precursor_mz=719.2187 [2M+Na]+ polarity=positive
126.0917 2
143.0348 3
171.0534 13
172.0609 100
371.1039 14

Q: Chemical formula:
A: C17H20N2O4S
Q: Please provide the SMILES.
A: c1c(OC)cc(C)c(S(=O)(=O)N(C)c2ccccc2C(N)=O)c1C
Q: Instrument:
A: Bruker timsTOF Pro 2
Q: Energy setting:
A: 60 eV
Q: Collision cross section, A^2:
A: 261.1
